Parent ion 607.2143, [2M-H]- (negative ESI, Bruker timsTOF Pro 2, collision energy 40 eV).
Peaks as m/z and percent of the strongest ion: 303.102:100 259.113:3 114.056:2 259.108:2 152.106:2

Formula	C12H20N2O5S
Groups	carboxylic acid, amide, sulfonamide, piperidine, pyrrolidine
Smiles	CS(=O)(=O)N1CCCC(C(=O)N2CCCC2C(=O)O)C1
